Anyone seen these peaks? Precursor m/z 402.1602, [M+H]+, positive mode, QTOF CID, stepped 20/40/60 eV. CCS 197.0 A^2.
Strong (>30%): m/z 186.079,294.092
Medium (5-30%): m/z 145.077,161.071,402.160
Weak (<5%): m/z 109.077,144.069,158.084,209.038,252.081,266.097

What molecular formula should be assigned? C19H23N5O3S. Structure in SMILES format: Cc1cccnc1NC(=O)CCc1nc2cc(S(=O)(=O)N(C)C)ccc2n1C. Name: 3-[5-(dimethylsulfamoyl)-1-methyl-1H-1,3-benzodiazol-2-yl]-N-(3-methylpyridin-2-yl)propanamide.
